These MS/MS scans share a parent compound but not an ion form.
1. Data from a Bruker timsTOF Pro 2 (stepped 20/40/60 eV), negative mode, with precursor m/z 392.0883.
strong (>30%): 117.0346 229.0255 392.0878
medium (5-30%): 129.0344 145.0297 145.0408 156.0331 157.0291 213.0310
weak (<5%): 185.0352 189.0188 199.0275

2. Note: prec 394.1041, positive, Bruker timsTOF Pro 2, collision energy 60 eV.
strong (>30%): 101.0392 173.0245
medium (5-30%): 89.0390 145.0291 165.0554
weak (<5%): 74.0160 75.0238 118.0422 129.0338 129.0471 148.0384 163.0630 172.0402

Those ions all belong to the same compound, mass 393.0956 from 392.0883 as [M-H]-, 393.0968 from 394.1041 as [M+H]+.
1. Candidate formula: C20H15N3O6
2. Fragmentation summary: from the [M+H]+ precursor, 173.0245 C10H5O3+, 145.0291 C9H5O2+, 101.0392 C8H5+, 89.0390 C7H5+, 75.0238 C6H3+
3. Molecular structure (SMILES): COc1ccc(-c2nonc2NC(=O)c2cc3ccccc3oc2=O)cc1OC
